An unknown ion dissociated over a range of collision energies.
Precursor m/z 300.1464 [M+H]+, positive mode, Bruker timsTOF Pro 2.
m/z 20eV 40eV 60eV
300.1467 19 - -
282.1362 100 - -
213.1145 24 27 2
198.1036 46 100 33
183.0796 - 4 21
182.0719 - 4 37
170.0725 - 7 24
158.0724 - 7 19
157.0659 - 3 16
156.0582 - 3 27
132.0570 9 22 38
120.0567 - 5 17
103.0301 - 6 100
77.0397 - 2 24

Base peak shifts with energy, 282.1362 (C15H16N5O+) first, then 103.0301 (C6H3N2+) at the top of the ramp.
{"fragments": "282.1362 C15H16N5O+; 213.1145 C12H13N4+; 198.1036 C12H12N3+; 182.0719 C11H8N3+; 170.0725 C10H8N3+; 158.0724 C9H8N3+; 156.0582 C9H6N3+; 132.0570 C7H6N3+", "formula": "C15H17N5O2", "smiles": "Cc1noc(CC2(O)CCCN(c3cccc(C#N)n3)C2)n1"}
